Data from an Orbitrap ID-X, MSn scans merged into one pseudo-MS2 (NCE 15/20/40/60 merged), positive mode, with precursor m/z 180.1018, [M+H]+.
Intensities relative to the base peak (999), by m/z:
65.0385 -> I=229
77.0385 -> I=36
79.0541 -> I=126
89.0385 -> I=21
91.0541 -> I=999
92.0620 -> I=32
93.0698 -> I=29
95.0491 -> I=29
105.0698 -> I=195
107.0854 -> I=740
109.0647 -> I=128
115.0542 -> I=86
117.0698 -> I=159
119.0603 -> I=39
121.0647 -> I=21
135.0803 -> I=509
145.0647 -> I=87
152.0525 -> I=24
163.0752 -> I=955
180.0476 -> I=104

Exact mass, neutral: 179.0946
Q: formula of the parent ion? C10H14NO2+
Annotated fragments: 163.0752 C10H11O2+; 135.0803 C9H11O+; 107.0854 C8H11+; 105.0698 C8H9+; 91.0541 C7H7+
Looking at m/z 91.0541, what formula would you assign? C7H7+
Which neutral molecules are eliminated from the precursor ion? H3N (ammonia) to 163.0752; C2H5NO2 (glycine) to 105.0698
Are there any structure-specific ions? 91.0541 = benzyl/tropylium, 77.0385 = phenyl
Formula: C10H13NO2
Degree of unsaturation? 5
Groups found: carboxylic acid; primary amine; benzene ring
What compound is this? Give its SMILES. Cc1cc(C)cc(C(N)C(=O)O)c1
